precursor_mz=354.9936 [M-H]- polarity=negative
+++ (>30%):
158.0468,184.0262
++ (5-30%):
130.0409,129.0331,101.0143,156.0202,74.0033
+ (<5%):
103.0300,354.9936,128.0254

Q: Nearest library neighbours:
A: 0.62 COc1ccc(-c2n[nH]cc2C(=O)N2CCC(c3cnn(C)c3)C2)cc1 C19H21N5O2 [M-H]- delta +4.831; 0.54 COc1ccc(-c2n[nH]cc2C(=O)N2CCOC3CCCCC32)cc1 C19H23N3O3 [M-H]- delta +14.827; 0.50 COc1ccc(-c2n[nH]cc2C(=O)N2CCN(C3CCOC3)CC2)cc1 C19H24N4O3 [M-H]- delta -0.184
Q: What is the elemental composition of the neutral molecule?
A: C14H9BrN6O
Q: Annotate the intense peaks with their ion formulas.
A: 184.0262 C8H2N5O-; 158.0468 C7H4N5-; 101.0143 C6HN2-
Q: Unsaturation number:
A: 13
Q: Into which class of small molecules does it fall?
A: Benzene and substituted derivatives / N-phenylureas
Q: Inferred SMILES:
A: N#Cc1ccc(NC(=O)Nc2ccccc2Br)c2n[nH]nc12
Q: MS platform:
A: Orbitrap ID-X
Q: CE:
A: merged NCE 15/20/60
